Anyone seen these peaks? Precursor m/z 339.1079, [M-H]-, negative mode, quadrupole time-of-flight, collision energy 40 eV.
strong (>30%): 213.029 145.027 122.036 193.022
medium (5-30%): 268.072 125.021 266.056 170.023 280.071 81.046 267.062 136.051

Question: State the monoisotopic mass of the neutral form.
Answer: 340.1147
Question: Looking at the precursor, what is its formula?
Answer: C15H14F3N4O2-
Question: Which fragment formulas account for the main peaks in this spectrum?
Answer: 268.072 C12H9F3N3O-; 266.056 C12H7F3N3O-; 145.027 C7H4F3-; 125.021 C7H3F2-; 122.036 C5H4N3O-
Question: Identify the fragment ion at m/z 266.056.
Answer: C12H7F3N3O-
Question: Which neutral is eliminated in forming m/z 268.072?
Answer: C3H5NO
Question: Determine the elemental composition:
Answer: C15H15F3N4O2
Question: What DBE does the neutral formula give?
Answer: 9
Question: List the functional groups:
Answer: amide, benzene ring, pyrazole, aryl fluoride
Question: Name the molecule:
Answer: 4-(difluoromethyl)-3-fluoro-N-{5-methyl-1-[(methylcarbamoyl)methyl]-1H-pyrazol-3-yl}benzamide
Question: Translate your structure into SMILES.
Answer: CNC(=O)Cn1nc(NC(=O)c2ccc(C(F)F)c(F)c2)cc1C
